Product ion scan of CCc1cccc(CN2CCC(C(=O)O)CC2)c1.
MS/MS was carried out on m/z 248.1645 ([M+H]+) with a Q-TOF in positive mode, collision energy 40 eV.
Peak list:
119.0859 100 C9H11+
91.0547 22 C7H7+
117.0704 8 C9H9+
104.0623 8 C8H8+
103.0545 7 C8H7+
77.0395 3 C6H5+
115.0544 3 C9H7+
93.0706 3 C7H9+
CCS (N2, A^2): 159.2
